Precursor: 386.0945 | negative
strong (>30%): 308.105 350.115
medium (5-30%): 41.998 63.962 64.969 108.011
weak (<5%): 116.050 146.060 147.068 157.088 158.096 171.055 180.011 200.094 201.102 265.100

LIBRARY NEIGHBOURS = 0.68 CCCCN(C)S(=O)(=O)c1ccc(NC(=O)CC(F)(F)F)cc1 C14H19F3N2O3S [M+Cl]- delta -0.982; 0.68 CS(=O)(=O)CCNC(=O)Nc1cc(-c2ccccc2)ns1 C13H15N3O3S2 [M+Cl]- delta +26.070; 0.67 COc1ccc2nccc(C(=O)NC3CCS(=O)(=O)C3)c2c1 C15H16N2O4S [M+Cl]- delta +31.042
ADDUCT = [M+Cl]-
FORMULA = C16H21N3O4S
FRAGMENTS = 41.998 CNO-
NAME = N-{3-ETHYL-4-[3-(ETHYLSULFAMOYL)-4-METHYLPHENYL]-1,2-OXAZOL-5-YL}ACETAMIDE
SMILES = CCNS(=O)(=O)c1cc(-c2c(CC)noc2NC(C)=O)ccc1C
INSTRUMENT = Orbitrap ID-X
COLLISION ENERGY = stepped or merged NCE 15/20/60
